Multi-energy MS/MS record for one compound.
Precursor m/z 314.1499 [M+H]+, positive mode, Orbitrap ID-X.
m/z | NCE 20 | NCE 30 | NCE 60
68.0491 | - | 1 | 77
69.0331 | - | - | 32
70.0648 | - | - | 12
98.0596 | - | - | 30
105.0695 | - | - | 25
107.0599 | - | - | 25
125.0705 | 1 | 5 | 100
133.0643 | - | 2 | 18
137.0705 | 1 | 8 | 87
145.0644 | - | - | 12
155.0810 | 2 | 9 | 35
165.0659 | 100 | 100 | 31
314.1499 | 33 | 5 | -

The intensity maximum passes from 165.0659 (C8H9N2O2+) at low energy to 125.0705 (C6H9N2O+) at high energy.
Key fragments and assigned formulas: 165.0659 C8H9N2O2+, 145.0644 C10H9O+, 137.0705 C7H9N2O+, 133.0643 C9H9O+, 125.0705 C6H9N2O+, 107.0599 C6H7N2+, 105.0695 C8H9+, 98.0596 C5H8NO+
Determine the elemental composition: C17H19N3O3
Enter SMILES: Cc1ncn(CC(=O)NCC2COc3ccccc32)c(=O)c1C
